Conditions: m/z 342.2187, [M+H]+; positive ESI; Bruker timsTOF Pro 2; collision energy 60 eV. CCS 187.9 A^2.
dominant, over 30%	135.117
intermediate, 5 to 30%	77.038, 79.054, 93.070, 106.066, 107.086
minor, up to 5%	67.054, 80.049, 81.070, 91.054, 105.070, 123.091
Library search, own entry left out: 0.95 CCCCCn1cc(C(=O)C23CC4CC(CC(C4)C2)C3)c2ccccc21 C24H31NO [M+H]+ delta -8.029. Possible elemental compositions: C12H29ClFN7O (+2.4 ppm), C20H27N3O2 (+3.2 ppm), C17H31N3O2S (-6.7 ppm); 27 CHNOPSFCl formulas within 10 ppm. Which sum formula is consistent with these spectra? C20H27N3O2. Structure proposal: CC(NC(=O)CNC(=O)C12CC3CC(CC(C3)C1)C2)c1cccnc1.
